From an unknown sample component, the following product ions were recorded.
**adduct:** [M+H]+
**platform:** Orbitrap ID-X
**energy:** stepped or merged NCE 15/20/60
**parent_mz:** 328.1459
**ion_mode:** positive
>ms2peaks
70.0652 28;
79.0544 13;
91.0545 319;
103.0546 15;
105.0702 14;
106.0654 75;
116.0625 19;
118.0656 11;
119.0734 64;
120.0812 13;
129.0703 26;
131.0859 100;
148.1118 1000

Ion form [M+H]+; neutral M computed as 328.1459 - 1.0073 = 327.1386.
Formula: C18H18FN3O2, +1.0 ppm, RDBE 11 (one of 22 candidates at 5 ppm).
Can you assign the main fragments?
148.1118 C10H14N+, loss of C8H5FN2O2
131.0859 C10H11+, loss of C8H8FN3O2
119.0734 C8H9N+, loss of C10H10FN2O2
91.0545 C7H7+, loss of C11H12FN3O2; benzyl/tropylium
Here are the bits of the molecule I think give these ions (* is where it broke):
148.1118 *NC1(Cc2ccccc2)CC1
131.0859 *C1(Cc2ccccc2)CC1
91.0545 *Cc1ccccc1
Candidate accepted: NC(=O)c1cc(NC(=O)NC2(Cc3ccccc3)CC2)ccc1F, C18H18FN3O2.
